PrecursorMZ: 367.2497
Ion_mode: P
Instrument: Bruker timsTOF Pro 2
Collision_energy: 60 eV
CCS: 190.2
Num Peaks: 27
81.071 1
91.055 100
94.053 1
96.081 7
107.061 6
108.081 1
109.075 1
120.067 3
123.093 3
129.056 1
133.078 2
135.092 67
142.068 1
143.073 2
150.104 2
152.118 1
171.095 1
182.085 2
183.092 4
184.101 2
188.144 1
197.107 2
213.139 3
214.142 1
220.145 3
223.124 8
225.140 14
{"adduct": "[M+H]+", "precursor_ion": "C22H31N4O+", "formula": "C22H30N4O", "rdbe": "10", "groups": "amide; tertiary amine; benzene ring; piperidine; imidazole", "smiles": "CC1(C(=O)NCc2cnc3n2CCCC3)CCN(Cc2ccccc2)CC1"}
